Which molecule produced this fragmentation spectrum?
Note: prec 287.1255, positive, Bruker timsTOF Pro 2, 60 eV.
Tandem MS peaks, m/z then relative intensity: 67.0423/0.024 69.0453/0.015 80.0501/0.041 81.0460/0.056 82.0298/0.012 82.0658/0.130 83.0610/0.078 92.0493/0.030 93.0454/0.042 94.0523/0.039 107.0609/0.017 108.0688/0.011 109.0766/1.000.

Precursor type [M+H]+; M(neutral) = 287.1255 - 1.0073 = 286.1182 Da.
34 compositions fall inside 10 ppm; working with C13H14N6O2 (+1.4 ppm; RDBE 10).
Product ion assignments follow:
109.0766 C6H9N2+, loss of C7H6N4O2
94.0523 C5H6N2+, loss of C8H9N4O2
93.0454 C5H5N2+, loss of C8H10N4O2
83.0610 C4H7N2+, loss of C9H8N4O2
81.0460 C4H5N2+, loss of C9H10N4O2
80.0501 C5H6N+, loss of C8H9N5O2
Cleavage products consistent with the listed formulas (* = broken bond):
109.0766 *C(C)c1cnn(C)c1
83.0610 *c1cnn(C)c1
81.0460 *c1cnn(C)c1
Solution: 2-methoxy-5-{5-[1-(1-methyl-1H-pyrazol-4-yl)ethyl]-1,2,4-oxadiazol-3-yl}pyrazine (C13H14N6O2), SMILES COc1cnc(-c2noc(C(C)c3cnn(C)c3)n2)cn1.
